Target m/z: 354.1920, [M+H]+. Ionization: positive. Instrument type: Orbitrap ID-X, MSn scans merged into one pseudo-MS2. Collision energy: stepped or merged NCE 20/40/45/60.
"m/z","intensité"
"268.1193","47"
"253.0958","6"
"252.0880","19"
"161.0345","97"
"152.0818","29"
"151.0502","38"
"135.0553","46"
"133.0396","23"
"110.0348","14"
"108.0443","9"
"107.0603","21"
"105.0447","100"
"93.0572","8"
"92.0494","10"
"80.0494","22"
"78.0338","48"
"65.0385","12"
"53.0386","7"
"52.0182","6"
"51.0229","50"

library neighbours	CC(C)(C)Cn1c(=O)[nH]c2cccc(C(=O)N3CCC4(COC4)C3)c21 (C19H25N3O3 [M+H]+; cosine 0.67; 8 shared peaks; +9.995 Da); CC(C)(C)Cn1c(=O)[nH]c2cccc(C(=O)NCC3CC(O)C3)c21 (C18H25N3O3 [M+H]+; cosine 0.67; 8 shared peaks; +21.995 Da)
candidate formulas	C19H31NOS2 (0.0 ppm), C11H27N7O4S (+0.6 ppm), C19H23N5O2 (-1.3 ppm), C14H26F3N5S (-3.9 ppm); 18 CHNOPSFCl formulas within 5 ppm
formula	C19H23N5O2
precursor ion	C19H24N5O2+
smiles	CC(C)c1cc(NC(=O)c2ccc3c(c2)[nH]c(=O)n3C2CCCC2)n[nH]1
